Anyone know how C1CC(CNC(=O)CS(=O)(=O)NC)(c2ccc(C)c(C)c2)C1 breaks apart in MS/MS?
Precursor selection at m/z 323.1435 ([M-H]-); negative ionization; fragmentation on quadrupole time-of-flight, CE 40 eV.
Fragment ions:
63.963 7 O2S-
78.986 37 CH3O2S-
92.989 70 CH3NO2S-
108.013 100 C2H6NO2S-
Ion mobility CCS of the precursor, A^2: 176.3
